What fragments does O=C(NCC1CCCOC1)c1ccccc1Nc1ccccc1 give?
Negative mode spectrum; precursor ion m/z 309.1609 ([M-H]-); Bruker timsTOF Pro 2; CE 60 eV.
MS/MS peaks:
92.051,43 (C6H6N-)
166.066,100 (C12H8N-)
168.082,17 (C12H10N-)
